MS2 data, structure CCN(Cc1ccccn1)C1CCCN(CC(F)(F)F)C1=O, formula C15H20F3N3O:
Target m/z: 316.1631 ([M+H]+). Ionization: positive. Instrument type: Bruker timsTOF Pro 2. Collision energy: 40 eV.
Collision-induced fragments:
Intense, >30%: [107.061 152.069 [C6H9F3N+] 223.106 [C9H14F3N2O+]]
Moderate, 5-30%: [92.050 98.097 [C6H12N+] 135.092 136.100 [C8H12N2+] 150.053 [C6H7F3N+] 167.080 [C6H10F3N2+] 195.075 [C7H10F3N2O+] 209.127 [C9H16F3N2+] 237.122 [C10H16F3N2O+]]
CCS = 164.8
